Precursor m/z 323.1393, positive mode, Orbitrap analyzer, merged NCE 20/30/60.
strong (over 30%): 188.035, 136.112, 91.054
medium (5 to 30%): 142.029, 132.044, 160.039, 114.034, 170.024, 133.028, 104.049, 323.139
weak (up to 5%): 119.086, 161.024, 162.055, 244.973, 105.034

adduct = [M+H]+
neutral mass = 322.1317
fragments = 188.035 C10H6NO3+, 142.029 C9H4NO+, 136.112 C9H14N+, 132.044 C8H6NO+, 91.054 C7H7+
formula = C19H18N2O3
rdbe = 12
groups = amide; phenol; nitrile; benzene ring
smiles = N#CC(=Cc1ccc(O)c(O)c1)C(=O)NCCCc1ccccc1
name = TYRPHOSTIN AG 555
